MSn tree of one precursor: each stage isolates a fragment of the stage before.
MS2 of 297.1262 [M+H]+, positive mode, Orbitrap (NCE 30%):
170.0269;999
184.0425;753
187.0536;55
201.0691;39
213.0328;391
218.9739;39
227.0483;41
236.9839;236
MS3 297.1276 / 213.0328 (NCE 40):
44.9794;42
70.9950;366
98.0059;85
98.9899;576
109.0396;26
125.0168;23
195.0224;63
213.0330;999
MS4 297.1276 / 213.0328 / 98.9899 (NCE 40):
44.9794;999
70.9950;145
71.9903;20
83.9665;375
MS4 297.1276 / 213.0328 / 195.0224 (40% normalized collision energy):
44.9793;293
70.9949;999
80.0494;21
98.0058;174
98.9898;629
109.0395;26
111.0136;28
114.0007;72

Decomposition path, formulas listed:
C14H21N2O3S+, minus C6H12 gives C8H9N2O3S+, minus H2O gives C8H7N2O2S+
Q: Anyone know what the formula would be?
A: C14H20N2O3S
Q: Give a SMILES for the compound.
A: COC(=O)c1nc(CCNC(=O)C(C)C2CC2)sc1C
Q: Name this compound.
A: methyl 2-[2-(2-cyclopropylpropanamido)ethyl]-5-methyl-1,3-thiazole-4-carboxylate
